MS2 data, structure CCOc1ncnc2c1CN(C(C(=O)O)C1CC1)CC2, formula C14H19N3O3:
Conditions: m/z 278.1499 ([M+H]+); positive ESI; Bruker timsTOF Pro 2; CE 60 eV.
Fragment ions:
68.050 (int. 33)
79.018 (int. 5)
80.050 (int. 6)
81.034 (int. 3)
82.065 (int. 4)
95.061 (int. 15)
96.045 (int. 57)
123.056 (int. 100)
